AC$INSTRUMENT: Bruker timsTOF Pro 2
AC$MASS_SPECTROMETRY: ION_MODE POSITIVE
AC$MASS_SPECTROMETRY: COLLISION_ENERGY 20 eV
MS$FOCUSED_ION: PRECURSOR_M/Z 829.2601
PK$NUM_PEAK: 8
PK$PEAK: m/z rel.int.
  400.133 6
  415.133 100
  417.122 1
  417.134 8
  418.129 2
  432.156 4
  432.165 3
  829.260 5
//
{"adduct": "[2M+H]+", "neutral_mass": "414.1249", "formula": "C21H22N2O5S", "fragments": "415.133 C21H23N2O5S+"}
